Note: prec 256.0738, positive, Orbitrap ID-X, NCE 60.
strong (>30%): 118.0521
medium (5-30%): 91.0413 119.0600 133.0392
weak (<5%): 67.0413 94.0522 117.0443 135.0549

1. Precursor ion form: [M+H]+
2. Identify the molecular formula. C10H13N3O3S
3. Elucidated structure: CC(O)CNS(=O)(=O)c1c[nH]c2ncccc12
